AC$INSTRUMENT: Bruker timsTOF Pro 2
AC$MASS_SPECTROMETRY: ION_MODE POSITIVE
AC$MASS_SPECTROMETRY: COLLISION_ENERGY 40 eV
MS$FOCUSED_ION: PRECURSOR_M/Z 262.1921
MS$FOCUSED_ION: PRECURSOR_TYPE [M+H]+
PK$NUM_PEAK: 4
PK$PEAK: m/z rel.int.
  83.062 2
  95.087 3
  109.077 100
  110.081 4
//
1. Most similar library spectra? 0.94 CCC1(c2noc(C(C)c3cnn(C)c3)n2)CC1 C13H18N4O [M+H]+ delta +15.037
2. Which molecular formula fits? C15H23N3O
3. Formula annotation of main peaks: 109.077 C6H9N2+, 95.087 C7H11+
4. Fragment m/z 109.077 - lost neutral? C9H15NO
5. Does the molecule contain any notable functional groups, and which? amide, imidazole
6. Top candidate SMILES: CC(NC(=O)CC1CC2CCC1C2)c1nccn1C
